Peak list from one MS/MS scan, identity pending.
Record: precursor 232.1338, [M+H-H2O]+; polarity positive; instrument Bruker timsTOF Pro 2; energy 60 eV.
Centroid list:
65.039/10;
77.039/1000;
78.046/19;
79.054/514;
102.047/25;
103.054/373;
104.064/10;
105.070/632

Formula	C14H19NO3
Smiles	CCCC(NC(=O)Cc1cccc(C)c1)C(=O)O
